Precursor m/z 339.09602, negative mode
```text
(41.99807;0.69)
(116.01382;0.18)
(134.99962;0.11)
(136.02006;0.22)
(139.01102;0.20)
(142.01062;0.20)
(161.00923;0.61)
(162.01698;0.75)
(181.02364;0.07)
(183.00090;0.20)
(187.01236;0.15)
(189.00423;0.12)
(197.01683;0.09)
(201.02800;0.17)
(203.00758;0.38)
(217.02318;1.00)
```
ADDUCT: [M-H]-
CANDIDATE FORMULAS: C16H15F3N2O3 (-0.5 ppm), C21H18ClFO (+0.8 ppm), C11H21FN4O3S2 (-1.8 ppm), C11H13FN8O4 (-3.2 ppm), C13H25ClN2O2S2 (-3.8 ppm); 45 CHNOPSFCl formulas within 5 ppm
FORMULA: C16H15F3N2O3
DIAGNOSTIC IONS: 41.99807 = cyanate
SMILES: CC(O)(CNC(=O)c1c[nH]c(=O)c(C(F)(F)F)c1)c1ccccc1
INSTRUMENT: Orbitrap ID-X
COLLISION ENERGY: 60% (normalized)
